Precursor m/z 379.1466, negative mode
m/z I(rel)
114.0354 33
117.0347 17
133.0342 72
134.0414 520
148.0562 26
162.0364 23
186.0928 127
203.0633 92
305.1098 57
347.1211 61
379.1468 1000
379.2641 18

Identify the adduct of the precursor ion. [M-H]-. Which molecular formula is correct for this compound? C22H21FN2O3. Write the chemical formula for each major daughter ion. 347.1211 C21H16FN2O2-, 203.0633 C11H8FN2O-, 186.0928 C12H12NO-, 134.0414 C8H5FN-, 133.0342 C8H4FN-. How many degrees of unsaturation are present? 13. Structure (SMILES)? COC(=O)C1(c2ccccc2)CCN(C(=O)c2cc3c(F)cccc3[nH]2)CC1. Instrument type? Bruker timsTOF Pro 2. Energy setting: stepped 20/40/60 eV. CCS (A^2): 197.3.
